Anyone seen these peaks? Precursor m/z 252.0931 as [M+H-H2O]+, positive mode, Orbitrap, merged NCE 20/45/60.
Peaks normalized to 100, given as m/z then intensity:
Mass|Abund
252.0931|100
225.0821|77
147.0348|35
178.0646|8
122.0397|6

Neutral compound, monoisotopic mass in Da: 269.0964. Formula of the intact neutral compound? C15H12FN3O. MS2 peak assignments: 225.0821 C14H10FN2+; 178.0646 C13H8N+; 147.0348 C8H4FN2+. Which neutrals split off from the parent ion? CHN (hydrogen cyanide) to 225.0821. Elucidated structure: NC1N=C(c2ccccc2)c2cccc(F)c2NC1=O.
